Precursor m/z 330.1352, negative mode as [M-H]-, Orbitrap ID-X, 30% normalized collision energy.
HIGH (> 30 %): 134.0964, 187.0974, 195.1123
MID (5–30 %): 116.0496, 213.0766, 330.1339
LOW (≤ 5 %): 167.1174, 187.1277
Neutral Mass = 331.1433
Formula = C19H17N5O
